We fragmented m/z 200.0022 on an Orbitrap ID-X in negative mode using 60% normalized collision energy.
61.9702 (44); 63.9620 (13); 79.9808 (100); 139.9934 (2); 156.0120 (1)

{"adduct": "[M-H]-", "neutral_mass": "201.0096", "formula": "C7H7NO4S", "precursor_ion": "C7H6NO4S-", "rdbe": "5", "class": "Benzenoids > Benzene and substituted derivatives > Benzenesulfonamides", "smiles": "NS(=O)(=O)c1ccc(C(=O)O)cc1", "name": "4-Sulfamoylbenzoic acid"}
